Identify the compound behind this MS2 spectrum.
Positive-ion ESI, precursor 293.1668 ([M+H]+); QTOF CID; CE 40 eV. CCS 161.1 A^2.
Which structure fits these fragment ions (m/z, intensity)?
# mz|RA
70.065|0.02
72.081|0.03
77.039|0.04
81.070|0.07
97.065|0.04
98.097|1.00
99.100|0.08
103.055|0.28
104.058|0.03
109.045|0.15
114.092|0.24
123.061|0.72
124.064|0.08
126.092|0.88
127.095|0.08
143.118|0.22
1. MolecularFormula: C16H21FN2O2
2. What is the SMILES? C1(C(N)=O)CCC(C)N(C(=O)CCc2ccccc2F)C1
